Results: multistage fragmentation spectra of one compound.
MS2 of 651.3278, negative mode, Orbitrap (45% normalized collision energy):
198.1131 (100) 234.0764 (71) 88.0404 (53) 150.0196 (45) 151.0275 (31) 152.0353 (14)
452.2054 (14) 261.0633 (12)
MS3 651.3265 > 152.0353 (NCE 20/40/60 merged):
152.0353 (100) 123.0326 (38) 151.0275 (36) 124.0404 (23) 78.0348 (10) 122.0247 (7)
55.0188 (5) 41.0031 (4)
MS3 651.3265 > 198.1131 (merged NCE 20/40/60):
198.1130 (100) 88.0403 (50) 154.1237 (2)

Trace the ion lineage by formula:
C36H47N2O9- -(C26H31NO6)-> C10H16NO3-
- Which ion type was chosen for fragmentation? [M-H]-
- What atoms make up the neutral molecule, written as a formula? C36H48N2O9
- Structure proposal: CC1C(OC(=O)C(C)NC(=O)C2CCCCC2)CC=CC=CC=CC(OC)CC(=O)NC2=CC(=O)C(O)=C(CCC=C(C)C1O)C2=O
- What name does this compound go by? Hydroxymycotrienin A
